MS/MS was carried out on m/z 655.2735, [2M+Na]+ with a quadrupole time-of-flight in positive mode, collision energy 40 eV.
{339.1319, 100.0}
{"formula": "C17H20N2O4", "precursor_ion": "C34H40N4NaO8+"}
